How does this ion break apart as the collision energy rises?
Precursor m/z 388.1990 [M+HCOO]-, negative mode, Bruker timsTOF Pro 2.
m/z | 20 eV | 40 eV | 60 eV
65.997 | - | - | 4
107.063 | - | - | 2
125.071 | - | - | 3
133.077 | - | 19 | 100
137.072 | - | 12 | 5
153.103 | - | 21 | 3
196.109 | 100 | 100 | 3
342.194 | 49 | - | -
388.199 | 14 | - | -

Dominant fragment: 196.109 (C9H14N3O2-) at low energy, 133.077 (C8H9N2-) at high energy.
Deduce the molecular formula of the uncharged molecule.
C18H25N5O2
Molecular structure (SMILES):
O=C1CCC(NC(=O)NCCc2cnc(C3CC3)nc2)C2(CCC2)N1
